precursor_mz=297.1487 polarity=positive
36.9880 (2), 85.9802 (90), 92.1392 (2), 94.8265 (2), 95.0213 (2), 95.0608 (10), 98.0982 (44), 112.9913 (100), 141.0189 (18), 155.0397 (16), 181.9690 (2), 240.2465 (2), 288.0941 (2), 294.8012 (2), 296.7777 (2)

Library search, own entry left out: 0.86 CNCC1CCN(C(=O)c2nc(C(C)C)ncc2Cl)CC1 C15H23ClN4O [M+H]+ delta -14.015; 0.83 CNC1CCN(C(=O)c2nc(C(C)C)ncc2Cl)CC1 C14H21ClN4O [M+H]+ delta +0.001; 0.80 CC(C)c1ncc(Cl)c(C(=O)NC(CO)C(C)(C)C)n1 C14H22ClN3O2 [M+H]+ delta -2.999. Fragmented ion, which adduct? [M+H]+. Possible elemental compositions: C11H22ClFN4O2 (-0.4 ppm), C14H21ClN4O (+3.5 ppm), C7H15F3N10 (-6.4 ppm); 29 CHNOPSFCl formulas within 10 ppm. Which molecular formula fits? C14H21ClN4O. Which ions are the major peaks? 112.9913 C4H2ClN2+; 98.0982 C6H12N+; 95.0608 C5H7N2+. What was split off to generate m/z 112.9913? C10H20N2O. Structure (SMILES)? CC(C)c1ncc(Cl)c(C(=O)N2CCC(CN)CC2)n1. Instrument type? Bruker timsTOF Pro 2. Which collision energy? 60 eV. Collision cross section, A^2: 165.3.
